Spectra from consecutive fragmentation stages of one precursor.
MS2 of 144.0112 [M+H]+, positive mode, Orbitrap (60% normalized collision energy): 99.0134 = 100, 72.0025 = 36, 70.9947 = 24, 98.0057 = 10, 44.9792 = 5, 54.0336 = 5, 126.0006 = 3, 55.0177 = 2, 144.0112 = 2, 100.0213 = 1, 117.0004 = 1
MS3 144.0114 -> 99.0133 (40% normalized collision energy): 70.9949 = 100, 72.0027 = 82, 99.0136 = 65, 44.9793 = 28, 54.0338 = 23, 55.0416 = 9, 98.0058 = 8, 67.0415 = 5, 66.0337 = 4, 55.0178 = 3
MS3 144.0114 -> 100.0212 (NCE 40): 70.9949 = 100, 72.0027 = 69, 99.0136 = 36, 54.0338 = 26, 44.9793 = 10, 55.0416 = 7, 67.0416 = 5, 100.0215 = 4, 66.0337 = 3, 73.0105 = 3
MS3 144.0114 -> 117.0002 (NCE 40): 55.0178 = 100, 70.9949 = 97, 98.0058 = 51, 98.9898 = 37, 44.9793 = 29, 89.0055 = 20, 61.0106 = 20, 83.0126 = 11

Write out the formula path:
C5H6NO2S+ -(CHO2)-> C4H5NS+
C5H6NO2S+ -(CO2)-> C4H6NS+
C5H6NO2S+ -(CHN)-> C4H5O2S+
Elemental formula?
C5H5NO2S
Annotated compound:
2-(Thiazol-5-yl)acetic acid
SMILES:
O=C(O)Cc1cncs1
